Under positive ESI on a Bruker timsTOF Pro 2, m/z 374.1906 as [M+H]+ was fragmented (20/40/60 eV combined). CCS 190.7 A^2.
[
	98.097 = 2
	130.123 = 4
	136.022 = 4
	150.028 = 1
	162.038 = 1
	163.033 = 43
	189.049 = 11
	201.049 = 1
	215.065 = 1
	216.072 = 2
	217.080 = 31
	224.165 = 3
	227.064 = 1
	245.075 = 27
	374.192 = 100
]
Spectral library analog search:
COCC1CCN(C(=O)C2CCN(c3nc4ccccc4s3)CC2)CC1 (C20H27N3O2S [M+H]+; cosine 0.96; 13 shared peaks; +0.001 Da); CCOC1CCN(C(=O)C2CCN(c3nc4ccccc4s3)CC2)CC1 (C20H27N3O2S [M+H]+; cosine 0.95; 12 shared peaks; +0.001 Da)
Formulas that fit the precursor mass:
C20H27N3O2S (+2.5 ppm), C17H26ClF2N5 (-3.1 ppm), C13H28FN3O8 (-7.3 ppm); 67 CHNOPSFCl formulas within 10 ppm
Which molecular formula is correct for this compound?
C20H27N3O2S
Report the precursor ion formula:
C20H28N3O2S+
What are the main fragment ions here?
245.075 C13H13N2OS+, 217.080 C12H13N2S+, 163.033 C8H7N2S+
Groups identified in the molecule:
amide; methoxy; benzene ring; piperidine; thiazole
SMILES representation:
COCC1CCCN(C(=O)C2CCN(c3nc4ccccc4s3)CC2)C1
